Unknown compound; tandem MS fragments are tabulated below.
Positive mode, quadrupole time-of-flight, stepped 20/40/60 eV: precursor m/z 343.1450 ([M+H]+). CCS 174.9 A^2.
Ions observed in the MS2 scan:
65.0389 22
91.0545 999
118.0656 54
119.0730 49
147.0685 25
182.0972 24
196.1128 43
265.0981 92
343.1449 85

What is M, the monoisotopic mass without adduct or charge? 342.1368. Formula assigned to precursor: C22H19N2O2+. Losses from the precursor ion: C6H6 (benzene) to 265.0981. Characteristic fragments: 91.0545 = benzyl/tropylium. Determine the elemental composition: C22H18N2O2. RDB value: 15. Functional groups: amide; nitrile; benzene ring. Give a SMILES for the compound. N#Cc1ccccc1OCC(=O)Nc1ccccc1Cc1ccccc1.
